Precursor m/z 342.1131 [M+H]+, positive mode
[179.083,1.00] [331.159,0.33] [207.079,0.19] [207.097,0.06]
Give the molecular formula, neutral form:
C14H19N3O5S
Give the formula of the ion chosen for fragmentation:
C14H20N3O5S+
Suggested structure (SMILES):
COc1ncccc1C(=O)NC(C)C(=O)N1CCS(=O)(=O)CC1
MS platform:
Bruker timsTOF Pro 2
Which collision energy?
20 eV
Collision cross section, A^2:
250.9
